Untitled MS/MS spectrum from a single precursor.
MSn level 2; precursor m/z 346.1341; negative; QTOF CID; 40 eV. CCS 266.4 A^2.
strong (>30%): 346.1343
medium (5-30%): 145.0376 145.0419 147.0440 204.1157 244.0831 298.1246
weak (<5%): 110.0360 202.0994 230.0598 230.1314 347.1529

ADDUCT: [M-H]-
FORMULA: C16H21N5O2S
SMILES: CSC1CCCCN(C(=O)c2cnn(-c3ccc(=O)[nH]n3)c2C)C1
